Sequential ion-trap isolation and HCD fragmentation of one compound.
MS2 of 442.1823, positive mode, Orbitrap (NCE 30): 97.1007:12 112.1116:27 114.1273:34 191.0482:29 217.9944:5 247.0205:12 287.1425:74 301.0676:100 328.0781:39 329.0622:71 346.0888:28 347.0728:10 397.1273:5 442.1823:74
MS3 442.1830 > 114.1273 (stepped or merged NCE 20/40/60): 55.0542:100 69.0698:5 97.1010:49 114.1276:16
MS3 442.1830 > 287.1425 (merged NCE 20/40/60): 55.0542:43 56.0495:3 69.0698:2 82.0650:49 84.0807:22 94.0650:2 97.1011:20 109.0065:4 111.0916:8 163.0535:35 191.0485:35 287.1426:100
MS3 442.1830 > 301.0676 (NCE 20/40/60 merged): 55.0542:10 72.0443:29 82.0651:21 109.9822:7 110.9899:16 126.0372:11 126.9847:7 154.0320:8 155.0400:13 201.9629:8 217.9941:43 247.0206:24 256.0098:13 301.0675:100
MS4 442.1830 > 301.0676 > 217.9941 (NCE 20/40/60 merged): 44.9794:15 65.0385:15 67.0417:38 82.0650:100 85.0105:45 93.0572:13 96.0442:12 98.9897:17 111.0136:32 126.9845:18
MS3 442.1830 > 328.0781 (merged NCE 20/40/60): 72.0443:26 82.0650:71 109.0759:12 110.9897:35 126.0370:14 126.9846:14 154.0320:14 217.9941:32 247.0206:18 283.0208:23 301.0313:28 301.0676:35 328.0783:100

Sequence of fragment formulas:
C20H32N3O4S2+ -(C13H16N2O4S2)-> C7H16N+
C20H32N3O4S2+ -(C7H9NOS)-> C13H23N2O3S+
C20H32N3O4S2+ -(C8H15NO)-> C12H17N2O3S2+ -(C5H9N)-> C7H8NO3S2+
C20H32N3O4S2+ -(C7H14O)-> C13H18N3O3S2+
1. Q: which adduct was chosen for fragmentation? [M+H]+
2. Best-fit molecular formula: C20H31N3O4S2
3. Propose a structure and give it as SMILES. CC1CCC(NC(=O)C2CCN(S(=O)(=O)c3cc(C(=O)N(C)C)cs3)CC2)CC1
4. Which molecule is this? 1-{[4-(DIMETHYLCARBAMOYL)THIOPHEN-2-YL]SULFONYL}-N-(4-METHYLCYCLOHEXYL)PIPERIDINE-4-CARBOXAMIDE
